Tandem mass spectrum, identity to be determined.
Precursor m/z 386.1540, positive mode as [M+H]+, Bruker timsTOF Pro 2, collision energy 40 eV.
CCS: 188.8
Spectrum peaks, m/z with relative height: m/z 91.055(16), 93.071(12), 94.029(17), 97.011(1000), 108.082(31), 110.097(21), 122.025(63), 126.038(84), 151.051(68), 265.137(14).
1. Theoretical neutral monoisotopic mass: 385.1460
2. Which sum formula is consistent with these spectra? C20H23N3O3S
3. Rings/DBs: 11
4. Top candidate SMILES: CC(=O)N(Cc1ccsc1)C1CC12CCN(C(=O)c1ncccc1O)CC2
5. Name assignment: N-[6-(3-hydroxypyridine-2-carbonyl)-6-azaspiro[2.5]octan-1-yl]-N-[(thiophen-3-yl)methyl]acetamide
